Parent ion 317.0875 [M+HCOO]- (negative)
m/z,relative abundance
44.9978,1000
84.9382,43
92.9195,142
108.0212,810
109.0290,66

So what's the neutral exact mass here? 272.0896. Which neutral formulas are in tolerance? C10H18F2O4S (-0.3 ppm), C13H15ClF2N2 (+0.4 ppm), C12H16O7 (-1.1 ppm), C7H17ClN4O5 (+2.0 ppm), C13H20O2S2 (-4.3 ppm); 16 CHNOPSFCl formulas within 5 ppm. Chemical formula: C12H16O7. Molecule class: Organic oxygen compounds > Organooxygen compounds > Carbohydrates and carbohydrate conjugates. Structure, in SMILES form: OCC1OC(Oc2ccc(O)cc2)C(O)C(O)C1O. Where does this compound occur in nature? Arctostaphylos uva-ursi, Pyrus communis, Viburnum dilatatum, Vaccinium arctostaphylos and 43 more. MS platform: Orbitrap ID-X. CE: NCE 60%.
